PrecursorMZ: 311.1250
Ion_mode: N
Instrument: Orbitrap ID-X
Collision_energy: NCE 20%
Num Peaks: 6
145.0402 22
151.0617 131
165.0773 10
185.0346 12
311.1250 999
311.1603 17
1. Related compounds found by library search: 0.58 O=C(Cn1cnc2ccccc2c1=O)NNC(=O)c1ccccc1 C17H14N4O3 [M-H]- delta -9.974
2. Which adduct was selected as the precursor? [M-H]-
3. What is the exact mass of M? 312.1335
4. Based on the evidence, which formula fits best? C15H16N6O2
5. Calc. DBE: 11
6. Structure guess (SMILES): CC(C)c1nc(NC(=O)Cn2cnc3ccccc3c2=O)n[nH]1
